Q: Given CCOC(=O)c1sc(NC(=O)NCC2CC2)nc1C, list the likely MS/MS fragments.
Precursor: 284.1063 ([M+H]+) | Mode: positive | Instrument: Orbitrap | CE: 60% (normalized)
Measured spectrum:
Product m/z & RA & Ion \\
44.979 & 3.0 &  \\
55.054 & 3.9 & C4H7+ \\
73.010 & 19.3 &  \\
88.021 & 10.7 &  \\
115.032 & 33.5 & C4H7N2S+ \\
141.012 & 4.0 & C5H5N2OS+ \\
159.022 & 100.0 & C5H7N2O2S+ \\
185.002 & 3.6 & C6H5N2O3S+ \\
